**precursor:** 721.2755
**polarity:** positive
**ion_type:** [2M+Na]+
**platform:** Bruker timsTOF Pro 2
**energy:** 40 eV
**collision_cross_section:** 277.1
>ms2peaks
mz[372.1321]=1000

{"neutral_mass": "349.1426", "formula": "C20H19N3O3"}
